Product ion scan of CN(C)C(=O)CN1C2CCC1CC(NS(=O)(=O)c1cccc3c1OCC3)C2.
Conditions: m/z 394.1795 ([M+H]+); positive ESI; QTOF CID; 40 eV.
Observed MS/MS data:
LARGE [> 30 %]: 321.128 [C16H21N2O3S+] 82.066 [C5H8N+]. MEDIUM [5–30 %]: 394.181 [C19H28N3O4S+] 183.012 [C8H7O3S+] 169.134 [C9H17N2O+] 122.097 [C8H12N+]. SMALL [≤ 5 %]: 240.070 [C11H14NO3S+] 195.150 [C11H19N2O+] 119.050 [C8H7O+] 96.082 [C6H10N+].
